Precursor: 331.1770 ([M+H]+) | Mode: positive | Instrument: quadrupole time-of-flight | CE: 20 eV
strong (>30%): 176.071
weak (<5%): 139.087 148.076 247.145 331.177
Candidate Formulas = C16H30Cl2F2 (+1.4 ppm), C17H22N4O3 (+1.6 ppm), C10H19FN10O2 (+6.3 ppm), C17H22F4N2 (-6.6 ppm); 39 CHNOPSFCl formulas within 10 ppm
Formula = C17H22N4O3
Fragments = 176.071 C10H10NO2+
Smiles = CCC(=O)Nc1cccc(C(=O)NC(c2nc(C)no2)C(C)C)c1
